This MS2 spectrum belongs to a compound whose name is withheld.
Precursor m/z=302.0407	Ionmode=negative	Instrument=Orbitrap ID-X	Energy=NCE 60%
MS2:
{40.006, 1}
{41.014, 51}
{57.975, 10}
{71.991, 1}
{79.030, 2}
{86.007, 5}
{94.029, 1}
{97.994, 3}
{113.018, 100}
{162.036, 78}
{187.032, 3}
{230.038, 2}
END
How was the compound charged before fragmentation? [M-H]-. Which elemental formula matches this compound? C14H10FN3O2S. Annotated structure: Cc1cnc(NC(=O)c2c[nH]c3c(F)cccc3c2=O)s1.
